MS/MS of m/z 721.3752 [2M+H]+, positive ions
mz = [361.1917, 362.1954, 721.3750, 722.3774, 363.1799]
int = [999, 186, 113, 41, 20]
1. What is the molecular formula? C23H24N2O2
2. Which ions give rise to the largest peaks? 361.1917 C23H25N2O2+
3. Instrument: Bruker timsTOF Pro 2
4. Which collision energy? 20 eV
5. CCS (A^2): 270.3
